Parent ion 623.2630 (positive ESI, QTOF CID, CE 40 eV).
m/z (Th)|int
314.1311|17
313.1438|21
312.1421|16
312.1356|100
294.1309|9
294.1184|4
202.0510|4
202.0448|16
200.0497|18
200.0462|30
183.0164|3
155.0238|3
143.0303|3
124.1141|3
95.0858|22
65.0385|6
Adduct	[2M+H]+
Formula	C16H22ClNO3
Fragments	312.1356 C16H23ClNO3+, 200.0462 C9H11ClNO2+, 95.0858 C7H11+, 65.0385 C5H5+
Groups	amide; alcohol; benzene ring; aryl chloride
Smiles	Cc1c(Cl)cccc1OCC(=O)NC1CCC(CO)CC1
